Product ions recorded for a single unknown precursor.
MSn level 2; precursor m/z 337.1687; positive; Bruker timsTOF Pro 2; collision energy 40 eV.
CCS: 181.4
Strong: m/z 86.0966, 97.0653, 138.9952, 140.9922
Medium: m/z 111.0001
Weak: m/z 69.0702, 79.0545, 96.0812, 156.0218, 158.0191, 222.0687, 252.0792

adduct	[M+H]+
formula	C18H25ClN2O2
name	4-chloro-N-{[4-(piperidin-1-yl)oxan-4-yl]methyl}benzamide
smiles	O=C(NCC1(N2CCCCC2)CCOCC1)c1ccc(Cl)cc1
